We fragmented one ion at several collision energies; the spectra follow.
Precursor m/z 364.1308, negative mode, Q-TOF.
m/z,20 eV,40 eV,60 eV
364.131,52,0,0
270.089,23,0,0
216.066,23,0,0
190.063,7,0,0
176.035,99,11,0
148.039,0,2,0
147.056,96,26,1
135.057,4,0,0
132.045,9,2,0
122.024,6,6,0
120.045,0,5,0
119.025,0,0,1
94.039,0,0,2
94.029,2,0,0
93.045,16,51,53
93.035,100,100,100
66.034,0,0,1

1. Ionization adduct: [M-H]-
2. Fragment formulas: 270.089 C14H12N3O3-, 216.066 C12H10NO3-, 176.035 C9H6NO3-, 147.056 C8H7N2O-, 93.045 C5H5N2-, 93.035 C6H5O-
3. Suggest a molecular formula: C20H19N3O4
4. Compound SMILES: O=C(CCNC(=O)c1occc1COc1ccccc1)Nc1ccccn1
